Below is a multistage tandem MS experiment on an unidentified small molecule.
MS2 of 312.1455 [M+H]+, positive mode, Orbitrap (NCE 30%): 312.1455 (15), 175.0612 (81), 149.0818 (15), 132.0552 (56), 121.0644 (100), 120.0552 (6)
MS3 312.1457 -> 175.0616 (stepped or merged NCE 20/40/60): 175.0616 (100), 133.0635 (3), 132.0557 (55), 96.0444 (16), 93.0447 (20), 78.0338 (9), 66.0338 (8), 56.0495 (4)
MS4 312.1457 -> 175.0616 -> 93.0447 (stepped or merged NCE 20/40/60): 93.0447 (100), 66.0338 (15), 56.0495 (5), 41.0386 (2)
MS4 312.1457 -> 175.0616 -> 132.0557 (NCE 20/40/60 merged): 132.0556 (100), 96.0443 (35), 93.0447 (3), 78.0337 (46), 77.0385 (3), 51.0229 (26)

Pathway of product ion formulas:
C16H18N5O2+ -(C8H11NO)-> C8H7N4O+ -(CHNO)-> C7H6N3+
Question: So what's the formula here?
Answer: C16H17N5O2
Question: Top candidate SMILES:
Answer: c1(OC)ccc(CNC(=O)NCc2nnc3ccccn23)cc1
